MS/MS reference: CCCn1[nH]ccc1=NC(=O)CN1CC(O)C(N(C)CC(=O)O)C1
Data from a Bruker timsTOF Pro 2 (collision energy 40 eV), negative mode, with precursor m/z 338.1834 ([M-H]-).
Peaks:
(82.0419,100)(C3H4N3-) (124.0889,78)(C6H10N3-) (231.1243,27)(C12H15N4O-) (294.1951,10)(C14H24N5O2-) (223.1154,3) (233.1535,2) (194.1122,2)
